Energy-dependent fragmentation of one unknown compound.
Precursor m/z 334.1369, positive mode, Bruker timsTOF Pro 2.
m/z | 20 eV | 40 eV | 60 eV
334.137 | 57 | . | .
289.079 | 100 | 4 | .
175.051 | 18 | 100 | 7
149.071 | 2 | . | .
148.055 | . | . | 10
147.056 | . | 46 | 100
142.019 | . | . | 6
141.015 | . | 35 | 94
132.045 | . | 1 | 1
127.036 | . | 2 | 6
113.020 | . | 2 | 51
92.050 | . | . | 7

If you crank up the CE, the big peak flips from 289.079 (C15H11F2N2O2+) to 147.056 (C8H7N2O+).
Question: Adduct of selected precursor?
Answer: [M+H]+
Question: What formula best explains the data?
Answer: C17H17F2N3O2
Question: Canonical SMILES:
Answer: CN(C)Cc1ccc(C(N)=O)cc1NC(=O)c1cc(F)ccc1F
